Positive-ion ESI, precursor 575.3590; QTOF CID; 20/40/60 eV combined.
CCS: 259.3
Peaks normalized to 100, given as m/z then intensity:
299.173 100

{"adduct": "[2M+Na]+", "formula": "C16H24N2O2", "fragments": "299.173 C16H24N2NaO2+"}
